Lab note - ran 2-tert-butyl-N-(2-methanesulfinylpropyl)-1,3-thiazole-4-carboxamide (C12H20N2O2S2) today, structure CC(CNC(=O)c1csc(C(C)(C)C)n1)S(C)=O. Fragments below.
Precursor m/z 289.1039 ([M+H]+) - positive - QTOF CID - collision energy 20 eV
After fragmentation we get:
large (30-100%)	225.1062
medium (5-30%)	289.1041	227.1025	168.0483
small (0-5%)	271.0938
Collision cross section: 167.8
